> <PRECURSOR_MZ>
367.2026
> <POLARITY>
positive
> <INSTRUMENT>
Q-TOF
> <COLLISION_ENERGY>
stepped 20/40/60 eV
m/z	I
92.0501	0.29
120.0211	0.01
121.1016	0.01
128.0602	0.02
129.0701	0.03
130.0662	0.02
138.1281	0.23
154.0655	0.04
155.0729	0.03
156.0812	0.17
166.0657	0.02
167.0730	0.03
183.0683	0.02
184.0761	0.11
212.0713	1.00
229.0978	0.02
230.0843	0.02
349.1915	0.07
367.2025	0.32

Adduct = [M+H]+
Formula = C22H26N2O3
Smiles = O=C(c1cccc(OCc2cccnc2)c1)N1CCC(O)C2CCCCC21
